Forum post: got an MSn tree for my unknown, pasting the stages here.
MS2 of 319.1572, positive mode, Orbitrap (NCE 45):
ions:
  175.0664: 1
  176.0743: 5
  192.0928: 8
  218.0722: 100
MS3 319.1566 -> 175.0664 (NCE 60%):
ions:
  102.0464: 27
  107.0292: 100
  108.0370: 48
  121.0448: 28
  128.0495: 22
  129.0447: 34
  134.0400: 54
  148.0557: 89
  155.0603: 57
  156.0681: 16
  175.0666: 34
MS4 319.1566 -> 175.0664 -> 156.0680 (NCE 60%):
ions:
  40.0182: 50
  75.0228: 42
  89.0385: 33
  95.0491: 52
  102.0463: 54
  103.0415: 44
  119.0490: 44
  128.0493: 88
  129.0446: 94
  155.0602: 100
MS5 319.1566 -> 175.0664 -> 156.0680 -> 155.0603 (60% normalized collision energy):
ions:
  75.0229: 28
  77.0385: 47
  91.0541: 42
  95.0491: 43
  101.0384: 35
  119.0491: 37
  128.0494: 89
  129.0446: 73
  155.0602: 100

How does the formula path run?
C16H20FN4O2+ -(C6H12N2O2)-> C10H8FN2+ -(F)-> C10H8N2+ -(H)-> C10H7N2+
- How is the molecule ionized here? [M+H]+
- Formula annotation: C16H19FN4O2
- Known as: 1-{[3-fluoro-4-(1H-imidazol-1-yl)phenyl]methyl}-3-(3-methyloxolan-3-yl)urea
- Putative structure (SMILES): CC1(NC(=O)NCc2ccc(-n3ccnc3)c(F)c2)CCOC1
